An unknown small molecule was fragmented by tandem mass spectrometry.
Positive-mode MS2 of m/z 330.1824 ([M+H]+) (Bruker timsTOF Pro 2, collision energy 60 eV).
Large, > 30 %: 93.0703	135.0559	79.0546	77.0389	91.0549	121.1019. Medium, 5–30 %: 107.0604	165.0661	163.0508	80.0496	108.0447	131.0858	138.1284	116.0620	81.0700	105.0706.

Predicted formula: C18H23N3O3. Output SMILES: NC1C2CCCC1CC(C(=O)Nc1ccc3c(c1)OCC(=O)N3)C2.
